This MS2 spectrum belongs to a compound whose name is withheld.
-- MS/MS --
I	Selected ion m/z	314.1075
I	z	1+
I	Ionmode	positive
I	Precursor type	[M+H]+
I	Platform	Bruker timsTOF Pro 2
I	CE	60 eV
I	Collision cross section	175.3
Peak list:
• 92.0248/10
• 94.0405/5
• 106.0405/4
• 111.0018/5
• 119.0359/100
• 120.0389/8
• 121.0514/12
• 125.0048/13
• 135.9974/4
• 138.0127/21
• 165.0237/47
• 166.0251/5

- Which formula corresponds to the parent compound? C15H15N5OS
- Notes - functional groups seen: amide; thioether; benzene ring; imidazole; pyrimidine
- Report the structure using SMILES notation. CCc1cccc(NC(=O)CSc2ncnc3nc[nH]c23)c1
